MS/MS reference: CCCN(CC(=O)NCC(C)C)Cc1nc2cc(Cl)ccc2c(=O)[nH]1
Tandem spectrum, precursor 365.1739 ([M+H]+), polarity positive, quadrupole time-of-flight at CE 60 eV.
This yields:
Ion m/z & Height \\
72.081 & 13.1 \\
84.081 & 27.9 \\
86.097 & 100.0 \\
143.118 & 3.0 \\
154.006 & 3.1 \\
163.006 & 13.3 \\
163.990 & 8.2 \\
166.006 & 24.4 \\
181.017 & 9.0 \\
193.017 & 6.1 \\
194.024 & 11.1 \\
208.027 & 3.0 \\
CCS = 191.3
